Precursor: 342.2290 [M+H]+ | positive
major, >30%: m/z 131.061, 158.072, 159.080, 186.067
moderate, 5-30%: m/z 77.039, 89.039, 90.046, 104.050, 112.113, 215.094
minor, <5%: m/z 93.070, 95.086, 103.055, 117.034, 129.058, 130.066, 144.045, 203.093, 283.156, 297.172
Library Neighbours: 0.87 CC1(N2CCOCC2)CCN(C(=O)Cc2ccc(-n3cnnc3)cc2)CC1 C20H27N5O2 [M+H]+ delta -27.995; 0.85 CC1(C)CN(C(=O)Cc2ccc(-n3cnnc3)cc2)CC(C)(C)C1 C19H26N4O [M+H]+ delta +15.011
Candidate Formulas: C19H27N5O (+0.5 ppm), C15H32FNO6 (+1.0 ppm), C19H35NS2 (+1.9 ppm); 19 CHNOPSFCl formulas within 10 ppm
Formula: C19H27N5O
Precursor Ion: C19H28N5O+
Fragments: 215.094 C11H11N4O+, 186.067 C10H8N3O+, 159.080 C11H11O+, 158.072 C9H8N3+, 104.050 C7H6N+, 90.046 C7H6+, 89.039 C7H5+, 77.039 C6H5+
Smiles: CCC1(N(C)C)CCN(C(=O)Cc2ccc(-n3cnnc3)cc2)CC1
Instrument: Bruker timsTOF Pro 2
Collision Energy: 60 eV
Ccs: 186.9
